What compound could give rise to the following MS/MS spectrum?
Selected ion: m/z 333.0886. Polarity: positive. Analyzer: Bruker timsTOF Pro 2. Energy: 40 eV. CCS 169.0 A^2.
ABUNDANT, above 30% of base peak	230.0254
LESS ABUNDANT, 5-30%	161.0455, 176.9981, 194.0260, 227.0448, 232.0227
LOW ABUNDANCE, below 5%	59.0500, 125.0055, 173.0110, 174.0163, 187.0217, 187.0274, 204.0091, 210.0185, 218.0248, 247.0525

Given [M+H]+, one obtains M = 333.0886 - 1.0073 = 332.0813 Da.
Q: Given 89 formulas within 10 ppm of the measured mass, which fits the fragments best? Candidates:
C16H13FN2O5 +1.4 ppm, 97%
C14H15F3N2O2S +2.1 ppm, 96%
C10H17N6O3PS -2.2 ppm, 96%
C12H12N8O2S +2.8 ppm, 96%
C14H15F3N2O2S and C16H13FN2O5 tie on the fragments. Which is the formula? C14H15F3N2O2S (+2.1 ppm, RDBE 7).
Product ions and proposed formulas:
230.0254 C10H7F3NS+, loss of C4H9NO2
227.0448 C10H9F2N2S+, loss of C4H7FO2
204.0091 C8H5F3NS+, loss of C6H11NO2
176.9981 C7H4F3S+, loss of C7H12N2O2
Spectrum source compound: COC(C)C(=O)Nc1cc(C(F)(F)F)ccc1SCCC#N, C14H15F3N2O2S.
Similar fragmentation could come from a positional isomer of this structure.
